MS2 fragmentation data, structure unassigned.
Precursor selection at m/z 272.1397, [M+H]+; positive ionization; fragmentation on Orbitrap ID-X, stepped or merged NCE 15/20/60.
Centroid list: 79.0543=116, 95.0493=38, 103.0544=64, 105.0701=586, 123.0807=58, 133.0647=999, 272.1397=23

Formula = C15H17N3O2
Smiles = c1cc(C)c(C)c(C(=O)NCc2noc(C3CC3)n2)c1
